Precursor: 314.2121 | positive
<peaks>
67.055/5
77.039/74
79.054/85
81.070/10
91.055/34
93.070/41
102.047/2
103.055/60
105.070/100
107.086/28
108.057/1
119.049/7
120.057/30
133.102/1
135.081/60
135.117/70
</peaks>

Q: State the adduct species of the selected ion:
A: [M+H]+
Q: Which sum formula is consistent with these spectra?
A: C20H27NO2
Q: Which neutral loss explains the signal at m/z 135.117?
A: C10H13NO2
Q: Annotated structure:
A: COc1ccc(CCNC(=O)C23CC4CC(CC(C4)C2)C3)cc1
Q: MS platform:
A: Bruker timsTOF Pro 2
Q: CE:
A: 60 eV
Q: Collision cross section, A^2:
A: 176.3
